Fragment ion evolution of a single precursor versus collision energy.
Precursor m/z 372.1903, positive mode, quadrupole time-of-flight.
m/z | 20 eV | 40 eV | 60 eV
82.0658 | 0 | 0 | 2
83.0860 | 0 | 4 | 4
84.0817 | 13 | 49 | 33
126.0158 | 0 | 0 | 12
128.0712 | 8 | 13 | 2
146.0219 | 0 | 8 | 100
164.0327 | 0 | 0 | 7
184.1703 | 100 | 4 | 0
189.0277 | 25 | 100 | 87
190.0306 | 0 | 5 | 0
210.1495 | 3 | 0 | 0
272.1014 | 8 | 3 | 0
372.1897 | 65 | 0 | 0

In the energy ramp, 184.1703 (C11H22NO+) starts as the base peak and 146.0219 (C6H3F3N+) ends as it.
adduct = [M+H]+
fragments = 189.0277 C7H4F3N2O+, 184.1703 C11H22NO+, 146.0219 C6H3F3N+, 128.0712 C6H10NO2+, 84.0817 C5H10N+
formula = C18H24F3N3O2
smiles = O=C(Nc1cc(C(F)(F)F)ccn1)N1CCC(OCC2CCCC2)CC1
